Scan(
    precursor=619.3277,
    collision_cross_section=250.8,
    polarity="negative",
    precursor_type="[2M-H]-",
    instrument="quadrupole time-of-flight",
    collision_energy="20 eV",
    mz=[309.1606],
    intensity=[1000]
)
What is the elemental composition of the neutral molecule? C19H22N2O2.
